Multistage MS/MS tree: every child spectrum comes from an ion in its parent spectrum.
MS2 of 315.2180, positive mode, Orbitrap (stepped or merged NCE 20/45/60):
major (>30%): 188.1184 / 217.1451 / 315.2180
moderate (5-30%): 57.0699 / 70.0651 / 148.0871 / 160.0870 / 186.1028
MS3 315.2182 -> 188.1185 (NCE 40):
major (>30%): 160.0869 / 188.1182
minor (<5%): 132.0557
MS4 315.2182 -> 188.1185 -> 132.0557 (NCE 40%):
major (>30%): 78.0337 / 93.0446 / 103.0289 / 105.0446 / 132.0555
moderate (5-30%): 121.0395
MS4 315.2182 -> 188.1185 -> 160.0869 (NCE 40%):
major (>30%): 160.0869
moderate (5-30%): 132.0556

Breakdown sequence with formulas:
C18H27N4O+ -(C7H13NO)-> C11H14N3+ -(C4H8)-> C7H6N3+
C18H27N4O+ -(C7H13NO)-> C11H14N3+ -(C2H4)-> C9H10N3+
Fragmented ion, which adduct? [M+H]+
Which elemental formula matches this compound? C18H26N4O
Assigned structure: CCn1c(C2CCN(C(=O)CC(C)(C)C)C2)nc2cccnc21
So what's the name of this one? 1-(3-{3-ETHYL-3H-IMIDAZO[4,5-B]PYRIDIN-2-YL}PYRROLIDIN-1-YL)-3,3-DIMETHYLBUTAN-1-ONE
